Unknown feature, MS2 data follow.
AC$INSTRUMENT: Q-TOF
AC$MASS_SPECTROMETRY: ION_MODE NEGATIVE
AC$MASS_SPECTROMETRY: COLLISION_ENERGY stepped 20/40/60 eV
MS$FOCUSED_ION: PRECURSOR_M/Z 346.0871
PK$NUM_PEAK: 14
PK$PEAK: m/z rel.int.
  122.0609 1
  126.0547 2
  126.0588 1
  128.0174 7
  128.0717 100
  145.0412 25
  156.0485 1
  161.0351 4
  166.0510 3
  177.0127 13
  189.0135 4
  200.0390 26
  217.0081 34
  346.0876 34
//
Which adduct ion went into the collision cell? [M-H]-. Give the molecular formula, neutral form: C16H17N3O4S. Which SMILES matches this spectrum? O=C(O)C1CCN(C(=O)CSc2nnc(-c3ccccc3)o2)CC1.
